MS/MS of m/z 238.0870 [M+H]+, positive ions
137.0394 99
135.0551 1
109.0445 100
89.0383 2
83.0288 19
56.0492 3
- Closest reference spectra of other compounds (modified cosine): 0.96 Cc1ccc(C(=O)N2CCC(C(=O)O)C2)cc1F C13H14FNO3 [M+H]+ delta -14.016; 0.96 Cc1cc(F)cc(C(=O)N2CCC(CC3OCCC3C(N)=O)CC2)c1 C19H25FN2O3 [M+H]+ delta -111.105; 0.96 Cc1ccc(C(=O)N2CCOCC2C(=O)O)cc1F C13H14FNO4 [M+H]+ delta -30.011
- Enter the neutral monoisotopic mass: 237.0801
- Candidate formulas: C12H12FNO3 (-1.7 ppm), C6H13FN5O2P (+2.7 ppm), C7H12F5NO2 (+3.8 ppm); 8 CHNOPSFCl formulas within 5 ppm
- So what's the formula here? C12H12FNO3
- How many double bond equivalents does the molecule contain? 7
- Annotation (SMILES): Cc1ccc(F)c(C(=O)NC2(C(=O)O)CC2)c1
- Which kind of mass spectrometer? Orbitrap ID-X
- Which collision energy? NCE 60%
